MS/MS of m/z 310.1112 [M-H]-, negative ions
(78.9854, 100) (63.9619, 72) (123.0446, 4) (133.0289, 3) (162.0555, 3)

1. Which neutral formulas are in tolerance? C15H21NO4S (-2.1 ppm), C16H22FNS2 (+2.3 ppm), C8H21N7O2S2 (-4.3 ppm), C19H13N5 (+4.4 ppm); 16 CHNOPSFCl formulas within 5 ppm
2. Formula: C15H21NO4S
3. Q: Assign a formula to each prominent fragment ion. 133.0289 C8H5O2-, 78.9854 CH3O2S-, 63.9619 O2S-
4. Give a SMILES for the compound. N1(C(=O)Cc2ccc(O)cc2)CCCC(S(C)(=O)=O)CC1
5. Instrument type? Orbitrap ID-X
6. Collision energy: 60% (normalized)
